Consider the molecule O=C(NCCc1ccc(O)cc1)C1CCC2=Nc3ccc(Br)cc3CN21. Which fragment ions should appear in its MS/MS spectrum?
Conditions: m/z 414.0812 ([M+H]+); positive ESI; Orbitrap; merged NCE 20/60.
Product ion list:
- big peaks [above 30% of base peak]: 249.0028 [C11H10BrN2+], 414.0815 [C20H21BrN3O2+]
- mid-size peaks [5-30%]: 121.0647 [C8H9O+], 169.0763 [C11H9N2+], 170.0841 [C11H10N2+], 183.9759 [C7H7BrN+], 221.9794 [C9H7BrN2+], 250.0107 [C11H11BrN2+]
- small peaks [below 5%]: 143.0730 [C10H9N+], 207.9762 [C9H7BrN+], 267.0136, 294.0246 [C12H13BrN3O+]
